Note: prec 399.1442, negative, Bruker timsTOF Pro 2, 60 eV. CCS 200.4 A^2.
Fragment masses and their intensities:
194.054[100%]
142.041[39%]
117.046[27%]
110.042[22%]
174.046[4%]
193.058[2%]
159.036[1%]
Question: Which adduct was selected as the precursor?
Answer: [M-H]-
Question: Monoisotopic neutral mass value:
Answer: 400.1511
Question: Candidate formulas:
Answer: C21H19F3N4O (+1.0 ppm), C18H25F5O2S (+4.8 ppm), C17H34Cl2N2S2 (-6.4 ppm), C13H29N4O6PS (-7.7 ppm), C21H24F4OS (+7.7 ppm); 136 CHNOPSFCl formulas within 10 ppm
Question: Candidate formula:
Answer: C21H19F3N4O
Question: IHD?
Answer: 13
Question: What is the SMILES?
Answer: O=C(Nc1ccc(F)cc1)C1CCN(c2nc(C(F)F)nc3ccccc23)CC1
